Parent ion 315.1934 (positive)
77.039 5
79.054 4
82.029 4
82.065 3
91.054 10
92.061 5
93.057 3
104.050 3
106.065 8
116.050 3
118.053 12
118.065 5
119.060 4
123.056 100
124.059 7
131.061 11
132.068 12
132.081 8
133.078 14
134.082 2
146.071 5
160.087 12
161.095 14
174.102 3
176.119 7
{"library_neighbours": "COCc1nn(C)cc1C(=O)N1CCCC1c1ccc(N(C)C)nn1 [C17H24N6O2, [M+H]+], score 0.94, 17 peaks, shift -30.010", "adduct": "[M+H]+", "candidate_formulas": "C16H22N6O (+2.0 ppm), C11H22F4N6 (+6.1 ppm), C11H28FN4O3P (-6.9 ppm), C13H26N6OS (-8.8 ppm); 23 CHNOPSFCl formulas within 10 ppm", "formula": "C16H22N6O", "smiles": "c1(C)nn(C)cc1C(=O)N1CCCC1c1ccc(N(C)C)nn1", "instrument": "Bruker timsTOF Pro 2", "collision_energy": "60 eV", "ccs": "178.3"}
